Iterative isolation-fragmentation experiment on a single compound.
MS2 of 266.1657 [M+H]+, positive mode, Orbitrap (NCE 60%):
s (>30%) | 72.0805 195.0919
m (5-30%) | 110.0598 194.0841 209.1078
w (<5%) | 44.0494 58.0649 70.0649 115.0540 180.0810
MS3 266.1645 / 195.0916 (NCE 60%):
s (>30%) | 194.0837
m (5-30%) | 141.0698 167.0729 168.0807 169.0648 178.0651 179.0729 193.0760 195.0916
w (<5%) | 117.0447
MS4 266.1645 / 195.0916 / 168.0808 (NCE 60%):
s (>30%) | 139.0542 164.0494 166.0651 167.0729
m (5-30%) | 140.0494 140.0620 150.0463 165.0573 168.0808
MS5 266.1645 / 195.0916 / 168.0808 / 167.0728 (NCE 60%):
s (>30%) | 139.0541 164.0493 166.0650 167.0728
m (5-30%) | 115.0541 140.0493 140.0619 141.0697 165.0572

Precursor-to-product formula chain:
C17H20N3+, minus C4H9N gives C13H11N2+, minus CHN gives C12H10N+, minus H gives C12H9N+
1. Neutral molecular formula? C17H19N3
2. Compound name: mirtazapine
3. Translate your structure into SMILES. CN1CCN2c3ncccc3Cc3ccccc3C2C1
